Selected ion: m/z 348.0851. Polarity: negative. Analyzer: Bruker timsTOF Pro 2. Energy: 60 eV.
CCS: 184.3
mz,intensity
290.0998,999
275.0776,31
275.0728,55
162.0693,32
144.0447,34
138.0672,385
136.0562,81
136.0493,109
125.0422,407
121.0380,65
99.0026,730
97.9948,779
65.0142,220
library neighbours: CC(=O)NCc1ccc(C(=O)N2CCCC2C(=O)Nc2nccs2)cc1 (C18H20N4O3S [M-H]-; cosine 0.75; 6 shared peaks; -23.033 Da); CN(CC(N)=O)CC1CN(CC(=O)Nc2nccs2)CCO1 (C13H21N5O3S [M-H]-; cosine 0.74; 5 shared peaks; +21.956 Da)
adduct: [M-H]-
candidate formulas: C16H19N3O2S2 (+1.5 ppm), C13H12FN7O4 (-3.2 ppm), C13H20ClF4NOS (+9.6 ppm); 95 CHNOPSFCl formulas within 10 ppm
formula: C16H19N3O2S2
fragments: 125.0422 C7H9S-, 99.0026 C3H3N2S-, 97.9948 C3H2N2S-
smiles: N1(C(=O)c2cc(C)c(CC)s2)CCCC1C(=O)Nc1nccs1
